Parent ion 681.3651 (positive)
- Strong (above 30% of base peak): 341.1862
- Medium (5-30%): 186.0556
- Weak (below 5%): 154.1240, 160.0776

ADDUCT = [2M+H]+
FORMULA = C20H24N2O3
PRECURSOR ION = C40H49N4O6+
FRAGMENTS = 341.1862 C20H25N2O3+; 186.0556 C11H8NO2+; 160.0776 C10H10NO+
RDBE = 10
NAME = 8-(3-methoxyquinoline-4-carbonyl)-2-oxa-8-azaspiro[5.5]undecane
SMILES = COc1cnc2ccccc2c1C(=O)N1CCCC2(CCCOC2)C1
INSTRUMENT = Bruker timsTOF Pro 2
COLLISION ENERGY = 60 eV
CCS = 261.1
